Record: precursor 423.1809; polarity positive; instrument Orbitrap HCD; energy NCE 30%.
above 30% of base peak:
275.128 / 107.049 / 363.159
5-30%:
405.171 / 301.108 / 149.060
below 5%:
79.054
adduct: [M+H]+
neutral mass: 422.1729
formula: C25H26O6
neutral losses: H2O (water) to 405.171; C2H4O2 (acetic acid) to 363.159
smiles: CC1Oc2c(c(O)c3c(c2C(CC(=O)O)c2ccccc2)OC(C)(C)C=C3)C(=O)C1C
name: 3-[(7S,8S)-5-hydroxy-2,2,7,8-tetramethyl-6-oxo-7,8-dihydropyrano[3,2-g]chromen-10-yl]-3-phenylpropanoic acid
main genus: Calophyllum
